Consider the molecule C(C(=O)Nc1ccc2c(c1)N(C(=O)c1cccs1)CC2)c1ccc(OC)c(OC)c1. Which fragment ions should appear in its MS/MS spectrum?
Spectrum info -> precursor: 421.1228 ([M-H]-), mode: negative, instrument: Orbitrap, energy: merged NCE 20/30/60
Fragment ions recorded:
**dominant** 421.123,136.052,121.029
**intermediate** 302.030,269.038,159.055
**minor** 261.059,202.135,177.055,151.076,82.996
